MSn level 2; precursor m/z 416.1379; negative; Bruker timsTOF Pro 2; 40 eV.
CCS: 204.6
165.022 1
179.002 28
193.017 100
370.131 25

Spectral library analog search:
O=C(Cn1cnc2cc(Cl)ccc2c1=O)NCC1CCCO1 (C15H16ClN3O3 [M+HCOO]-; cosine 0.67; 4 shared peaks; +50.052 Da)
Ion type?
[M+HCOO]-
Which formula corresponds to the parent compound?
C20H22ClN3O2
Structure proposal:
C1C2CC3CC(C2)CC1(NC(=O)Cn1cnc2ccc(Cl)cc2c1=O)C3
What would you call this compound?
N-(adamantan-1-yl)-2-(6-chloro-4-oxo-3,4-dihydroquinazolin-3-yl)acetamide
